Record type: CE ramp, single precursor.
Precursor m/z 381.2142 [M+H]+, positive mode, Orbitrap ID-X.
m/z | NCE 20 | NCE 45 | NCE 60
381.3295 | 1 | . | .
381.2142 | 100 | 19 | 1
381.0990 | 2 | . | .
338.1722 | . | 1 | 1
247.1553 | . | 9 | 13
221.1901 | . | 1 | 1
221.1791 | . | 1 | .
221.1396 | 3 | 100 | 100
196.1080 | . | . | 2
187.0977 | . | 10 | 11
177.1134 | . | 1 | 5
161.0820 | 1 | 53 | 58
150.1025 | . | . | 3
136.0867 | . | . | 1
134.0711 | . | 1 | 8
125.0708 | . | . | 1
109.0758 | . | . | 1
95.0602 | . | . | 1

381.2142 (C19H25N8O+) dominates at low energy and 221.1396 (C11H17N4O+) at high energy.
What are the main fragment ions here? 247.1553 C13H19N4O+, 221.1396 C11H17N4O+, 187.0977 C10H11N4+, 161.0820 C8H9N4+
Determine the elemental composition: C19H24N8O
Which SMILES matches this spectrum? n1c(C)cc(N2CCOCC2)nc1N1CCN(c2ccn3nccc3n2)CC1
